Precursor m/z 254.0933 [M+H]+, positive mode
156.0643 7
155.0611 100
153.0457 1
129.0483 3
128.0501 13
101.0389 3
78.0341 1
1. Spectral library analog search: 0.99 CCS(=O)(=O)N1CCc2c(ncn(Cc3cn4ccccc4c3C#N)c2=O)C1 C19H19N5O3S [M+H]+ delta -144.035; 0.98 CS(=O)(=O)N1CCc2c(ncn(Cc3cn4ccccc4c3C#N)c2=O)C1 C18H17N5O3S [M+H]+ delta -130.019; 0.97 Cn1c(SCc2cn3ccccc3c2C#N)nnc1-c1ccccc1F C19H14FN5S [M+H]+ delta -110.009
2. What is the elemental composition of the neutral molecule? C14H11N3O2
3. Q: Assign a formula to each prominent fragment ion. 155.0611 C10H7N2+; 128.0501 C9H6N+
4. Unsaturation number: 11
5. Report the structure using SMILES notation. N#Cc1c(CN2C(=O)CCC2=O)cn2ccccc12
6. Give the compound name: 2-[(2,5-dioxopyrrolidin-1-yl)methyl]indolizine-1-carbonitrile
7. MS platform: Bruker timsTOF Pro 2
8. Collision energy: 40 eV
9. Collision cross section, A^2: 156.8
